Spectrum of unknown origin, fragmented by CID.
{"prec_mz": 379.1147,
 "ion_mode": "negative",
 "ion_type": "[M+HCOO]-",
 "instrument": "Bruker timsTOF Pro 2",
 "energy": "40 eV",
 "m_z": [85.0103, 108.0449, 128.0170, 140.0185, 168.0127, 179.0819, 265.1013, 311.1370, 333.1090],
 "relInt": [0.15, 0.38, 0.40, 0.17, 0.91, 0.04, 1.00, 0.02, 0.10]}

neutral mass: 334.1163
precursor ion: C15H21F2N2O5S-
fragments: 333.1090 C14H19F2N2O3S-, 265.1013 C13H17N2O2S-, 168.0127 C7H6NO2S-
neutral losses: CH2O2 (formic acid from the adduct) to 333.1090
formula: C14H20F2N2O3S
rdbe: 5
groups: amide; thiazole
smiles: Cc1sc(=O)n(CC(=O)NC2CCC(OC(F)F)CC2)c1C
name: N-[4-(difluoromethoxy)cyclohexyl]-2-(4,5-dimethyl-2-oxo-2,3-dihydro-1,3-thiazol-3-yl)acetamide
